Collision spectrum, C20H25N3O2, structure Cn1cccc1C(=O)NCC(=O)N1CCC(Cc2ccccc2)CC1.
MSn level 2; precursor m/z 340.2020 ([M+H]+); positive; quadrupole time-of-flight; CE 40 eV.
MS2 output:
**up to 5%** 80.050 [C5H6N+] 259.145 [C15H19N2O2+] 131.086 [C10H11+] 101.035 [C3H5N2O2+] 174.128 [C12H16N+]
**5 to 30%** 91.055 [C7H7+] 117.070 [C9H9+]
**over 30%** 108.045 [C6H6NO+] 176.144 [C12H18N+]
CCS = 191.4
